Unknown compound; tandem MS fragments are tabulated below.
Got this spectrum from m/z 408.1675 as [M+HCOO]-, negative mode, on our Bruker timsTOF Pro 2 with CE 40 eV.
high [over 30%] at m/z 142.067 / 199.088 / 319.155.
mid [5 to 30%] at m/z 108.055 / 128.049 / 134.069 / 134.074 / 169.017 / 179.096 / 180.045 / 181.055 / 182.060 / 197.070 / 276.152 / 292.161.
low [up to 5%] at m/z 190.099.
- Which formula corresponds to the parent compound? C20H21N5O2
- Compound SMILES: Cn1ncc2c1CCN(C(=O)CCc1cncc3ccccc13)C2C(N)=O
